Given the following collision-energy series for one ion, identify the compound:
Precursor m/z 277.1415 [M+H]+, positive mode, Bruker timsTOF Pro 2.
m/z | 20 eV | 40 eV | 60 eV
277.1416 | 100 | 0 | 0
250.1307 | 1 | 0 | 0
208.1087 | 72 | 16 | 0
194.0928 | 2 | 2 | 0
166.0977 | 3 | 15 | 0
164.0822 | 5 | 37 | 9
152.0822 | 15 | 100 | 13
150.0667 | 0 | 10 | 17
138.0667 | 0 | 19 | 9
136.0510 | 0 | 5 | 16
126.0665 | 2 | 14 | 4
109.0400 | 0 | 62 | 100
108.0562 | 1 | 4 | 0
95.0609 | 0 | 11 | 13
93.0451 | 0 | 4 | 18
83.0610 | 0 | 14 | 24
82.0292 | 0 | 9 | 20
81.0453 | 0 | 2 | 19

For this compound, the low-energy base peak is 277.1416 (C12H17N6O2+) and the high-energy base peak is 109.0400 (C5H5N2O+).
- Annotate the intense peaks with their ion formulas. 208.1087 C10H14N3O2+; 166.0977 C8H12N3O+; 164.0822 C8H10N3O+; 152.0822 C7H10N3O+; 150.0667 C7H8N3O+; 138.0667 C6H8N3O+; 136.0510 C6H6N3O+; 126.0665 C5H8N3O+
- State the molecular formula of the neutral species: C12H16N6O2
- Structure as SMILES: COc1ccnc(N2CCOC(Cn3cncn3)C2)n1
